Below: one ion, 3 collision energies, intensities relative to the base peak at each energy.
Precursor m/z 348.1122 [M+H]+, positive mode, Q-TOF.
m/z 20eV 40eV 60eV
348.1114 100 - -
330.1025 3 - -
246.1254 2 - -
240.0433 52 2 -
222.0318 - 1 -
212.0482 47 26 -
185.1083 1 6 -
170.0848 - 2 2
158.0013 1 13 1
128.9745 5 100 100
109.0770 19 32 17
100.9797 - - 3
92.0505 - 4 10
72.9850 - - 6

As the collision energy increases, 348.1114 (C17H19ClN3O3+) gives way to 128.9745 (C5H2ClO2+) as the dominant ion.
Assign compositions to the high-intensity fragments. 240.0433 C11H11ClNO3+, 212.0482 C10H11ClNO2+, 158.0013 C6H5ClNO2+, 128.9745 C5H2ClO2+, 109.0770 C6H9N2+
Which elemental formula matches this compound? C17H18ClN3O3
Name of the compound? 1-(5-chlorofuran-2-carbonyl)-N-(5-methylpyridin-2-yl)piperidine-4-carboxamide
Best-matching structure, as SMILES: Cc1ccc(NC(=O)C2CCN(C(=O)c3ccc(Cl)o3)CC2)nc1
